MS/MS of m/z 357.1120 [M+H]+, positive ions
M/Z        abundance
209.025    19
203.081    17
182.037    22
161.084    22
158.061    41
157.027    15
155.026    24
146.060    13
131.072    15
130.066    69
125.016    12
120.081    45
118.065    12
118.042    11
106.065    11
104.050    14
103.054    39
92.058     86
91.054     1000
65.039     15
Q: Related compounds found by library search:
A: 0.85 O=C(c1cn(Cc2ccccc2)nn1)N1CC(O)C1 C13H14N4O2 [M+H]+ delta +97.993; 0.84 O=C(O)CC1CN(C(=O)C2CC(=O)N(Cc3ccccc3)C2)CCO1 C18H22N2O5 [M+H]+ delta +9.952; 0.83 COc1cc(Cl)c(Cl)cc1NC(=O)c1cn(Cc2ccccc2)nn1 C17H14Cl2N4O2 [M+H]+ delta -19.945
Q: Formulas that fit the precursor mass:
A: C11H17ClN10S (+0.1 ppm), C11H16F4N6OS (+1.3 ppm), C18H17ClN4O2 (+2.0 ppm), C18H16F4O3 (+3.3 ppm), C11H19F3N6S2 (-4.9 ppm); 110 CHNOPSFCl formulas within 10 ppm
Q: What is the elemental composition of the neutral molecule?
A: C18H17ClN4O2
Q: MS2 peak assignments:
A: 120.081 C8H10N+, 103.054 C8H7+, 91.054 C7H7+
Q: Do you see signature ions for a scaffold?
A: 91.054 = benzyl/tropylium
Q: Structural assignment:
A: n1nn(Cc2ccccc2)cc1C(=O)Nc1cc(C)c(Cl)cc1OC
Q: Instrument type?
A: Bruker timsTOF Pro 2
Q: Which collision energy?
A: 40 eV
Q: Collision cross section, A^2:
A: 187.2
